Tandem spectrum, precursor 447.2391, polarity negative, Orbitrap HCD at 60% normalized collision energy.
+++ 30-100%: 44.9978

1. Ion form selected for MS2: [M+HCOO]-
2. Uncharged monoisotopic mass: 402.2406
3. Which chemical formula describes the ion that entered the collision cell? C25H35O7-
4. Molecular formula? C24H34O5
5. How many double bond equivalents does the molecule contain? 8
6. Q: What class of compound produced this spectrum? Steroid lactones
7. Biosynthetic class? Terpenoids / Steroids
8. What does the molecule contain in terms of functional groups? alcohol, steroid-type tetracycle
9. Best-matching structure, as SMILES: CC12CCC(O)CC1(O)CCC1C2CCC2(C)C(c3ccc(=O)oc3)CCC12O
10. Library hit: Telocinobufagin
